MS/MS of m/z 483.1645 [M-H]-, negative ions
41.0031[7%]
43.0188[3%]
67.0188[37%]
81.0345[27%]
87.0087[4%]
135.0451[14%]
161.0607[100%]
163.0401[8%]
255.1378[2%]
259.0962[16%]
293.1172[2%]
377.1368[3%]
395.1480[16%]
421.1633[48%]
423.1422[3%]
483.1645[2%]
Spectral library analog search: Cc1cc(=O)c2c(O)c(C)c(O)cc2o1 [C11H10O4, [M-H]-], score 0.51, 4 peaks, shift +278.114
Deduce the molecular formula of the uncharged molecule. C26H28O9
Unsaturation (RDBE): 13
Which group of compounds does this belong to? Steroids and steroid derivatives / Steroid lactones
Biosynthetic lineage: Terpenoids; Triterpenoids
Groups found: lactone, ketone, furan, epoxide
Connectivity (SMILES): CC1(C)OC2CC(=O)OCC23C1=C(O)C(=O)C1(C)C3CCC2(C)C(c3ccoc3)OC(=O)C3OC321
Identify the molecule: Limonin diosphenol
Which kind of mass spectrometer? Orbitrap ID-X, MSn scans merged into one pseudo-MS2
Which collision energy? NCE 15/20/30/40/60 merged
